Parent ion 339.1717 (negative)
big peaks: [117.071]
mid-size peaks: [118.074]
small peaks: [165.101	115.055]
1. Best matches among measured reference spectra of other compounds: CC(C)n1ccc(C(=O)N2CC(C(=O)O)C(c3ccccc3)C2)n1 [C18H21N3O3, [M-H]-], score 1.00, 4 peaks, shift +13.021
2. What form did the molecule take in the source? [M-H]-
3. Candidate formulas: C20H24N2O3 (+0.8 ppm), C15H27F3N2OS (-1.9 ppm), C15H30FO5P (-7.4 ppm); 42 CHNOPSFCl formulas within 10 ppm
4. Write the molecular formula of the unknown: C20H24N2O3
5. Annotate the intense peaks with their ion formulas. 117.071 C9H9-; 115.055 C9H7-
6. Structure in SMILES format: C1C(c2ccccc2)C(C(=O)O)CN1C(=O)c1cc(C)n(CC)c1C
7. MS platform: Bruker timsTOF Pro 2
8. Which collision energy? 40 eV
9. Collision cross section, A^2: 194.2
